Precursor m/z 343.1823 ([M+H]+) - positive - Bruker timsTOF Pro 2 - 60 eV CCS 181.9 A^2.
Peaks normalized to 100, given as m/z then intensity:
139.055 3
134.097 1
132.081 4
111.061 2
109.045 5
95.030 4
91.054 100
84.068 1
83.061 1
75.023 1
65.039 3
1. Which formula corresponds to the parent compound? C20H23FN2O2
2. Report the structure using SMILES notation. O(c1ccccc1F)C(C)C(=O)N1CCN(Cc2ccccc2)CC1
3. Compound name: 1-(4-benzylpiperazin-1-yl)-2-(2-fluorophenoxy)propan-1-one
